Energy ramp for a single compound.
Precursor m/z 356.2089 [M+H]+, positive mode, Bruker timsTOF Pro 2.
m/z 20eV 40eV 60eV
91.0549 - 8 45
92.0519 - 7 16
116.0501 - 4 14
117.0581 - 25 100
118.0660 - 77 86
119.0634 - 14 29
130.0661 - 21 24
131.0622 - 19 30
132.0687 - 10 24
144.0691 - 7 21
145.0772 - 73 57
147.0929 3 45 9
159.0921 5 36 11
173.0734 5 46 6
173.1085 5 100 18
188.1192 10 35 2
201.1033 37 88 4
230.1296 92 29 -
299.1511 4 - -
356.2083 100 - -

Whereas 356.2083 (C19H26N5O2+) is the most intense fragment under gentle conditions, 117.0581 (C8H7N+) prevails under harsh ones.
- Molecular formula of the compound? C19H25N5O2
- Give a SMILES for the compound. CC(C)Cc1noc(CNC2CC(=O)N(C3CC3)C2c2cccnc2)n1
